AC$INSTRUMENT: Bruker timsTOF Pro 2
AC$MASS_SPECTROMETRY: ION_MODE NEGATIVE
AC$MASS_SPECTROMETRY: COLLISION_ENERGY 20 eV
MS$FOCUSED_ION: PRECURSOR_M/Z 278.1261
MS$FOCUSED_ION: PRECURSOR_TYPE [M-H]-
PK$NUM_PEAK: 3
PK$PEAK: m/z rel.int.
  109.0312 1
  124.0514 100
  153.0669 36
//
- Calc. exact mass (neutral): 279.1331
- What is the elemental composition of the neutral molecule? C12H17N5O3
- Candidate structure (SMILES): COc1nccc(NC(=O)NC2CCCCNC2=O)n1
- Substance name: 3-(2-methoxypyrimidin-4-yl)-1-(2-oxoazepan-3-yl)urea
